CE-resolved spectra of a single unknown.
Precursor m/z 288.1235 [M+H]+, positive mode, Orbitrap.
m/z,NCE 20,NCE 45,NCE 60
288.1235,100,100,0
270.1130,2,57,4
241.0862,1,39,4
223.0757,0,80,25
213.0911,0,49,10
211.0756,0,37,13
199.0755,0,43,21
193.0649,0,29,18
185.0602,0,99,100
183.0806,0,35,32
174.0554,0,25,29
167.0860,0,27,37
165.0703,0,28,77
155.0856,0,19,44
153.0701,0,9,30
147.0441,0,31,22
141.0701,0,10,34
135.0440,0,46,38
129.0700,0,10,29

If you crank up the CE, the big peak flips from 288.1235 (C16H18NO4+) to 185.0602 (C12H9O2+).
For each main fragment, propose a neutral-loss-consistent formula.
270.1130 C16H16NO3+, 241.0862 C15H13O3+, 223.0757 C15H11O2+, 213.0911 C14H13O2+, 211.0756 C14H11O2+, 199.0755 C13H11O2+, 193.0649 C14H9O+, 185.0602 C12H9O2+
Molecular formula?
C16H17NO4
What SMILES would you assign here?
c12cc3c(cc1CN1CC2C2=CC(O)C(O)CC21)OCO3
Best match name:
Hippagine
